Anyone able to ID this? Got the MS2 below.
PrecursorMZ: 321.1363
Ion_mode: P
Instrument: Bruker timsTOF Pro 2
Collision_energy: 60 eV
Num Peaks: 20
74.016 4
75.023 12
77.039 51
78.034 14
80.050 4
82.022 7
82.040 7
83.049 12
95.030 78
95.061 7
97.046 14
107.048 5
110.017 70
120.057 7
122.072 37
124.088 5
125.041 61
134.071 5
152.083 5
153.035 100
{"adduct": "[M+H]+", "neutral_mass": "320.1285", "precursor_ion": "C15H18FN4O3+", "fragments": "153.035 C8H6FO2+, 125.041 C7H6FO+, 122.072 C6H8N3+, 95.030 C6H4F+, 77.039 C6H5+", "diagnostic_ions": "77.039 = phenyl", "formula": "C15H17FN4O3", "rdbe": "9", "groups": "amide, methoxy, benzene ring, aryl fluoride", "smiles": "COc1cccc(C(=O)NCC2CCOC2c2ncn[nH]2)c1F"}
